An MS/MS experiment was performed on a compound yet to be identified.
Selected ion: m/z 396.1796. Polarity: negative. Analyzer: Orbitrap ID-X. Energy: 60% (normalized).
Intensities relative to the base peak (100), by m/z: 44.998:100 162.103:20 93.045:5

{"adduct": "[M+HCOO]-", "formula": "C18H21N7O", "name": "3-({IMIDAZO[1,2-A]PYRAZIN-3-YL}AMINO)-1-[4-(PYRIDIN-2-YL)PIPERAZIN-1-YL]PROPAN-1-ONE", "smiles": "O=C(CCNc1cnc2cnccn12)N1CCN(c2ccccn2)CC1"}
